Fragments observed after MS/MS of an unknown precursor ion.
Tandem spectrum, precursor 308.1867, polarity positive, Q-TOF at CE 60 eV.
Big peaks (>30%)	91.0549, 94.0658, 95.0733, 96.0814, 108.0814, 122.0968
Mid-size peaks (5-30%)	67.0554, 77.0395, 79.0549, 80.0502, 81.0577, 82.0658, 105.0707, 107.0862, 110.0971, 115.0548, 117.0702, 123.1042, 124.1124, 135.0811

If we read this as [M+H]+, the neutral should be 308.1867 - 1.0073 = 307.1794 Da.
Of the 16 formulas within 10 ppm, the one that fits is C17H25NO4 (+3.5 ppm, RDBE 6).
Going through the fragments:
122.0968 C8H12N+, loss of C9H14O4
110.0971 C7H12N+, loss of C10H14O4
108.0814 C7H10N+, loss of C10H16O4
96.0814 C6H10N+, loss of C11H16O4
95.0733 C6H9N+, loss of C11H17O4
94.0658 C6H8N+, loss of C11H18O4
91.0549 C7H7+, loss of C10H19NO4
The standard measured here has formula C17H25NO4 and structure COCC1(C(=O)O)CCCN(CCOc2cccc(C)c2)C1.
